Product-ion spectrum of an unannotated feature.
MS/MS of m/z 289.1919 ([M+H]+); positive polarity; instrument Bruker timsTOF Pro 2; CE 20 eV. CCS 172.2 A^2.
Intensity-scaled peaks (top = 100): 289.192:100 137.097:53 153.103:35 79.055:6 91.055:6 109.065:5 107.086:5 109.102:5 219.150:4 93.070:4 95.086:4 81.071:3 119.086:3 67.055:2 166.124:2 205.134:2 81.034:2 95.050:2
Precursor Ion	C17H25N2O2+
Fragments	219.150 C13H19N2O+, 153.103 C8H13N2O+, 137.097 C9H13O+, 109.102 C8H13+, 109.065 C7H9O+, 107.086 C8H11+, 91.055 C7H7+, 79.055 C6H7+
Formula	C17H24N2O2
Rdbe	7
Smiles	C1CCc2c(CNC3C4CCOC4C34CCC4)noc2C1
